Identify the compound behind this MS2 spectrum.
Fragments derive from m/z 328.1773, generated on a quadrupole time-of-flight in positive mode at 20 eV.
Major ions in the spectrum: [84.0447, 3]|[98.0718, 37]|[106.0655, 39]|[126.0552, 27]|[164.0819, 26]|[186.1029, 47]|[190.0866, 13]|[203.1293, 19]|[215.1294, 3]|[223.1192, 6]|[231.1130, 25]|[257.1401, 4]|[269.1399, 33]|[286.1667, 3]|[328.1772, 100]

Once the [M+H]+ adduct is accounted for, M = 328.1773 - 1.0073 = 327.1700 Da.
30 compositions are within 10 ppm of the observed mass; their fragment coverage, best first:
C17H21N5O2 +1.5 ppm, 100%
C17H26FNO2S +9.8 ppm, 88%
C15H20F3N5 +9.0 ppm, 86%
C12H22ClN9 +4.1 ppm, 82%
C15H26N3O3P -3.5 ppm, 75%
The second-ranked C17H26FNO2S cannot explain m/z 231.1130, whereas C17H21N5O2 assigns it as C13H15N2O2+.
Formula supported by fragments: C17H21N5O2, +1.5 ppm, RDBE 10.
Consistent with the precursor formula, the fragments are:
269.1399 C15H17N4O+, loss of C2H5NO
231.1130 C13H15N2O2+, loss of C4H7N3
186.1029 C11H12N3+, loss of C6H10N2O2
164.0819 C8H10N3O+, loss of C9H12N2O
126.0552 C6H8NO2+, loss of C11H14N4
106.0655 C7H8N+, loss of C10H14N4O2
98.0718 C4H8N3+, loss of C13H14N2O2
Likely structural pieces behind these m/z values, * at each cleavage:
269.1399 *CC(C*)C(=O)NC(c1ccccc1)c1nnc(C)n1C
231.1130 *C(NC(=O)C1CN(C(C)=O)C1)c1ccccc1
186.1029 *C(c1ccccc1)c1nnc(C)n1C
126.0552 *C(=O)C1CN(C(C)=O)C1
The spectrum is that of 1-acetyl-N-[(4,5-dimethyl-4H-1,2,4-triazol-3-yl)(phenyl)methyl]azetidine-3-carboxamide, C17H21N5O2, SMILES CC(=O)N1CC(C(=O)NC(c2ccccc2)c2nnc(C)n2C)C1.
Chiral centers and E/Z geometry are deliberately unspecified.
